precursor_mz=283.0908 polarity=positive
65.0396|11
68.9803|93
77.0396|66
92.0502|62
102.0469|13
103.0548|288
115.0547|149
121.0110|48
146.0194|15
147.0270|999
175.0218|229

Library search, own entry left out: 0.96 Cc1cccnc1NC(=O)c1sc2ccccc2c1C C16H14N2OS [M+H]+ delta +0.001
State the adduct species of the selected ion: [M+H]+
Predicted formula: C16H14N2OS
What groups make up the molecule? amide, benzene ring, pyridine, thiophene
Structure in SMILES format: Cc1ccnc(NC(=O)c2sc3ccccc3c2C)c1
MS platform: Bruker timsTOF Pro 2
Collision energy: 60 eV
Collision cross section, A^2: 165.8
